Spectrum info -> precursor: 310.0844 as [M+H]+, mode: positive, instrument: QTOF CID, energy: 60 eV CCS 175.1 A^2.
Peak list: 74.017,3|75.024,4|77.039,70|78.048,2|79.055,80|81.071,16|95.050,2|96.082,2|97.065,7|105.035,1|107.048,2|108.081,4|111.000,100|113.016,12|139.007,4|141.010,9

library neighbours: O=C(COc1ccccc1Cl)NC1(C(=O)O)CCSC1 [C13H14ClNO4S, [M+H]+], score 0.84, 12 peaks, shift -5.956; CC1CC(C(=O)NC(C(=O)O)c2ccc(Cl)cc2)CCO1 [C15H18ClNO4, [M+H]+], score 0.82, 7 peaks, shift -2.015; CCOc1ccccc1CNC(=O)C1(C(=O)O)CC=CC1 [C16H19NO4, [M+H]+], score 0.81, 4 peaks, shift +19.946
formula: C15H16ClNO4
smiles: O=C(COc1ccc(Cl)cc1)NC1CC(C(=O)O)C2CC12
